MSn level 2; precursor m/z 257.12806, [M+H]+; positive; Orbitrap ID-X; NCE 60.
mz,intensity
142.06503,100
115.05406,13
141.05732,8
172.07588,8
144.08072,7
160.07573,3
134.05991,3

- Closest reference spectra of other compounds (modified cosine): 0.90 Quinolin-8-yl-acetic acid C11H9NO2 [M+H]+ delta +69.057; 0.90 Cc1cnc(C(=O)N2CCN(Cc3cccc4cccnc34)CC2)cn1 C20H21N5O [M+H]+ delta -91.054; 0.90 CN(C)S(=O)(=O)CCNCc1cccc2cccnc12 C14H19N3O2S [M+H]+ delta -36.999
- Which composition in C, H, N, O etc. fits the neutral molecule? C15H16N2O2
- Connectivity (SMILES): COc1ccc2cccnc2c1CNC(=O)C1CC1
